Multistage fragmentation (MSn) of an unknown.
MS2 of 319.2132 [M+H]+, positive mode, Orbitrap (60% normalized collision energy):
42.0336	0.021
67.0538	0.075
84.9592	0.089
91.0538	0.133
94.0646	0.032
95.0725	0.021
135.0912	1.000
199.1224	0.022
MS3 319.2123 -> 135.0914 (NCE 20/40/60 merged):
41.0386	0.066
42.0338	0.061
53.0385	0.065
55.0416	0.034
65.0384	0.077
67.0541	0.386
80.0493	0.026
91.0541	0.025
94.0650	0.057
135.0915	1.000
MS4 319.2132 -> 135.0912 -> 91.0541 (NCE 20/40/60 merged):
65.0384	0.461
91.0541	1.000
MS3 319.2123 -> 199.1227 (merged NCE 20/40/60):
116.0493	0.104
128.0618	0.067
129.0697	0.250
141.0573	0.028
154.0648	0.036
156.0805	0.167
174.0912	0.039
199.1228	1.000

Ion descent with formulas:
C17H27N4O2+ -(C9H16N2O2)-> C8H11N2+ -(CH4N2)-> C7H7+
1. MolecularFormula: C17H26N4O2
2. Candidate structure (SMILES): N1(C(=O)C2CN(Cc3c4c(nn3C)CCC4)CCO2)CCCC1
